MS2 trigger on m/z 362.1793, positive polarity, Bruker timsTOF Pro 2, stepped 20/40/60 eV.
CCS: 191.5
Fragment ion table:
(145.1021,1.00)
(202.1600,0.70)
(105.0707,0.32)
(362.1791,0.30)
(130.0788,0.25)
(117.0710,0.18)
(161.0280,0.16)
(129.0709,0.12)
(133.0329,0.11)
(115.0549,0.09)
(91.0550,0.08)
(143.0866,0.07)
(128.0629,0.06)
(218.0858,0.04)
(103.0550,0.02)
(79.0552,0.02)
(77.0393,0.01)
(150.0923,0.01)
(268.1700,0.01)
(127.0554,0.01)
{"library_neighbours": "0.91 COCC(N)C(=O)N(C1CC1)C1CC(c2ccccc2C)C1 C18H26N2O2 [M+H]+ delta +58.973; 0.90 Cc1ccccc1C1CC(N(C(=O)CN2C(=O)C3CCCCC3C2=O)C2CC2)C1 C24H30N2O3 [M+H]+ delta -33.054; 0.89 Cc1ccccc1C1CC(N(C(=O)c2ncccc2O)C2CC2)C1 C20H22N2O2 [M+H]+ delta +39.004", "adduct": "[M+H]+", "neutral_mass": "361.1712", "candidate_formulas": "C13H27N7OS2 (+0.5 ppm), C20H27NO3S (+2.4 ppm), C17H26ClF2N3O (-3.4 ppm), C11H27N3O10 (+6.6 ppm), C20H24FNO4 (+8.5 ppm); 54 CHNOPSFCl formulas within 10 ppm", "formula": "C20H27NO3S", "fragments": "202.1600 C14H20N+; 161.0280 C6H9O3S+; 145.1021 C11H13+; 133.0329 C5H9O2S+; 130.0788 C10H10+; 129.0709 C10H9+; 117.0710 C9H9+; 105.0707 C8H9+", "rdbe": "8", "groups": "amide; sulfone; benzene ring", "smiles": "Cc1ccccc1C1CC(N(C(=O)CC2CCS(=O)(=O)C2)C2CC2)C1"}
